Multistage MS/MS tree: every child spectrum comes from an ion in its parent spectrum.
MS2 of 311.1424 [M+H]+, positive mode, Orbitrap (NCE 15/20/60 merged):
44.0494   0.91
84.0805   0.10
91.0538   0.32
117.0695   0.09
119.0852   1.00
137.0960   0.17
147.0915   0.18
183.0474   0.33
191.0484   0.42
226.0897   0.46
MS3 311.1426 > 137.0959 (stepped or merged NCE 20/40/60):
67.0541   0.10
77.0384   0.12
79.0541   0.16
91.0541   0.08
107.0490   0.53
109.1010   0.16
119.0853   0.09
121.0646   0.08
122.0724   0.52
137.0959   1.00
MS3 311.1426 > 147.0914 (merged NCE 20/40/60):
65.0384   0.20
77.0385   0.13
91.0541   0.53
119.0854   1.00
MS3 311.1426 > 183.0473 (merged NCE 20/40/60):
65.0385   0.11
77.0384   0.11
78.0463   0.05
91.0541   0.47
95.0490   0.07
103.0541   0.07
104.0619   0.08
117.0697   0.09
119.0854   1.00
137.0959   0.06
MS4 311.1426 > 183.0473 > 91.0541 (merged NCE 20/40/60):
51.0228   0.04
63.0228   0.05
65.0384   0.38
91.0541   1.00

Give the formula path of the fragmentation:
C15H23N2O3S+ -(C6H12N2O)-> C9H11O2S+
Question: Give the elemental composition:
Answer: C15H22N2O3S
Question: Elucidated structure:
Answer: Cc1cc(C)c(S(=O)(=O)N(C)CC(=O)NC2CC2)c(C)c1
